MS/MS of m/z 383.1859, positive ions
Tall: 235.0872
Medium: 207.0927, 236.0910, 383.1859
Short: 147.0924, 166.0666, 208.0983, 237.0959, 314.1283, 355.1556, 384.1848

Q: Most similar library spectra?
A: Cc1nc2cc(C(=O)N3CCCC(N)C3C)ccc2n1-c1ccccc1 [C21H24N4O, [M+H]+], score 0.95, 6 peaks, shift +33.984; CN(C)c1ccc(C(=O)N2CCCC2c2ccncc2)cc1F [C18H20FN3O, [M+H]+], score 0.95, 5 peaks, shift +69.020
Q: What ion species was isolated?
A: [M+H]+
Q: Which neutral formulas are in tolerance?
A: C24H30S2 (-0.7 ppm), C24H22N4O (-1.9 ppm), C17H27N4O4P (+4.3 ppm), C15H31ClN4O3S (-5.0 ppm); 81 CHNOPSFCl formulas within 10 ppm
Q: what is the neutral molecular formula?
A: C24H22N4O
Q: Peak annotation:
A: 235.0872 C15H11N2O+, 207.0927 C14H11N2+, 147.0924 C9H11N2+
Q: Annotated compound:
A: 2-methyl-1-phenyl-5-[2-(pyridin-4-yl)pyrrolidine-1-carbonyl]-1H-1,3-benzodiazole
Q: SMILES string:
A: Cc1nc2cc(C(=O)N3CCCC3c3ccncc3)ccc2n1-c1ccccc1
Q: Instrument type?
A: Bruker timsTOF Pro 2
Q: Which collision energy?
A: 40 eV
Q: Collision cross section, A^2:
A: 194.3
